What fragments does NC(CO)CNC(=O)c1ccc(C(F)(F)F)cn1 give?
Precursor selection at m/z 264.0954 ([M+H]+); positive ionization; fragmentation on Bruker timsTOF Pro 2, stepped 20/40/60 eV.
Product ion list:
# MAJOR
146.022 [C6H3F3N+]	246.086 [C10H11F3N3O+]	247.070 [C10H10F3N2O2+]
# MODERATE
126.016 [C6H2F2N+]	173.033 [C7H4F3N2+]	174.017 [C7H3F3NO+]	191.043 [C7H6F3N2O+]	203.043 [C8H6F3N2O+]
